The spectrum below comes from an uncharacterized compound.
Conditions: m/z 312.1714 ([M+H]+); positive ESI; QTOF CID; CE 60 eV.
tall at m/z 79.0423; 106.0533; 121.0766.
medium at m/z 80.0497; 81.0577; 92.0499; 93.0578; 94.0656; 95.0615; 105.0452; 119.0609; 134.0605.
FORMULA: C18H21N3O2
SMILES: Cc1ccc2c(c1)OC(C)CN2C(=O)c1cc(N(C)C)ccn1
